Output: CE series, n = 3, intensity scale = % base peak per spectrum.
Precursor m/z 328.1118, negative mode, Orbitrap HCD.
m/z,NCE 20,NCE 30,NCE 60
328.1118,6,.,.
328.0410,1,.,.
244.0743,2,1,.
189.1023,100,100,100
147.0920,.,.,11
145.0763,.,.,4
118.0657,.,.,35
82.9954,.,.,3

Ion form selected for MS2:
[M-H]-
What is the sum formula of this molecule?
C17H19N3O2S
Elucidated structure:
c12cc(NC(=O)NCc3cccs3)ccc1CCN(C(C)=O)C2
